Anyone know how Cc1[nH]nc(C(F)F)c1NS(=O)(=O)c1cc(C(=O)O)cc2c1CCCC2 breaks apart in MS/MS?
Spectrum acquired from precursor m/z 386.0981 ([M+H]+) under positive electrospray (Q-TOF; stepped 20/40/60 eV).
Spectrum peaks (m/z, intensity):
strong (>30%): 128.063 282.125 302.131
medium (5-30%): 328.077 241.095 264.114 238.135 346.087 366.093 368.089 265.103 205.033 239.038 106.034 236.119 131.086
weak (<5%): 91.055 223.044 221.027 125.059
CCS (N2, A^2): 183.8
